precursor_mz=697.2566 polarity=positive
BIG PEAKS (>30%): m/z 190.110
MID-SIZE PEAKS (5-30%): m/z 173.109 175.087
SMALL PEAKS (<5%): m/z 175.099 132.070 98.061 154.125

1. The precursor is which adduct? [2M+H]+
2. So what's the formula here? C16H20N4O3S
3. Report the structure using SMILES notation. CCn1cc(S(=O)(=O)N2CCCc3cccc(NC(C)=O)c32)cn1
4. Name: N-{1-[(1-ethyl-1H-pyrazol-4-yl)sulfonyl]-1,2,3,4-tetrahydroquinolin-8-yl}acetamide
5. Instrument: Bruker timsTOF Pro 2
6. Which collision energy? 60 eV
7. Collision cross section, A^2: 261.0
